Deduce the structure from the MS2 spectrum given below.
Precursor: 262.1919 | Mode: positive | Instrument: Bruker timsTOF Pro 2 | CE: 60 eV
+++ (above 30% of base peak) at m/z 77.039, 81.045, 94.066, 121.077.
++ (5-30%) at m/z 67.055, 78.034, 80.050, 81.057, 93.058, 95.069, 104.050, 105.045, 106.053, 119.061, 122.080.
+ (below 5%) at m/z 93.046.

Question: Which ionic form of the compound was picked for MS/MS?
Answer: [M+H]+
Question: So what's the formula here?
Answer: C15H23N3O
Question: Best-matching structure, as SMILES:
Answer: CCC1(CC)CN(C(=O)C2CCc3cn[nH]c3C2)C1
